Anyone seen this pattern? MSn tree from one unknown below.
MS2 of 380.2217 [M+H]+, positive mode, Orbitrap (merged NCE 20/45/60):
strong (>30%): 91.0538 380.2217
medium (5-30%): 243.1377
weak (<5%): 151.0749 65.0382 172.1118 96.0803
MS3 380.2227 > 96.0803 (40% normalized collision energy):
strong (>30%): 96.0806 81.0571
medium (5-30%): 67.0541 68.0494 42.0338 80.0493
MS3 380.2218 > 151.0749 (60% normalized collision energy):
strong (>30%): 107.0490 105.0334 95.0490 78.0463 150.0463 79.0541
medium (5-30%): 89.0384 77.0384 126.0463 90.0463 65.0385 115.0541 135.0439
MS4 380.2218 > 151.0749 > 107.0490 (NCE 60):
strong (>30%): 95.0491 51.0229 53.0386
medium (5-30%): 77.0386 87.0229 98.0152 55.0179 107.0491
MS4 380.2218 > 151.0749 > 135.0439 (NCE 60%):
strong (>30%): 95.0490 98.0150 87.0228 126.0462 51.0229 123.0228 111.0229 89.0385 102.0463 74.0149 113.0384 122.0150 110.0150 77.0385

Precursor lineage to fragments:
C24H30NO3+ -(C18H20O3)-> C6H10N+
C24H30NO3+ -(C15H19NO)-> C9H11O2+ -(C2H4O)-> C7H7O+
C24H30NO3+ -(C15H19NO)-> C9H11O2+ -(CH4)-> C8H7O2+
Which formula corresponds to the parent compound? C24H29NO3. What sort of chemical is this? Benzylpiperidines. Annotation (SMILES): c1cccc(CN2CCC(CC3Cc4cc(OC)c(OC)cc4C3=O)CC2)c1. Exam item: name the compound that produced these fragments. donepezil.
